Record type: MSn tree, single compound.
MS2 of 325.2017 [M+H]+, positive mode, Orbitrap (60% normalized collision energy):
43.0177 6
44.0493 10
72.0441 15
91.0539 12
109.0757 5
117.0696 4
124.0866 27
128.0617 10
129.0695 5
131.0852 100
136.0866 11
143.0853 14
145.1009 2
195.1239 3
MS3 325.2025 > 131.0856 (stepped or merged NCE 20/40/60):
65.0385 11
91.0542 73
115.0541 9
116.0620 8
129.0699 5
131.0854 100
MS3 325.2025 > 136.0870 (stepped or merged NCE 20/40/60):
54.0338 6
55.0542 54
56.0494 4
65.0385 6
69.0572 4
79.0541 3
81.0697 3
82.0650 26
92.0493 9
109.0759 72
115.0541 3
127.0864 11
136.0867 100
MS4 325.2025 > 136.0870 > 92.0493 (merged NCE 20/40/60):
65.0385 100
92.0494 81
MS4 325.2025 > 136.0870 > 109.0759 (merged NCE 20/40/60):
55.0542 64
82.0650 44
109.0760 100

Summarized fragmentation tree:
C19H25N4O+ -(C9H14N4O)-> C10H11+
C19H25N4O+ -(C12H15NO)-> C7H10N3+ -(CH4N2)-> C6H6N+
C19H25N4O+ -(C12H15NO)-> C7H10N3+ -(CHN)-> C6H9N2+
Molecular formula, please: C19H24N4O
Best-matching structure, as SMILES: CN(C(=O)Cn1nnc2c1CCCC2)C1CCCc2ccccc21
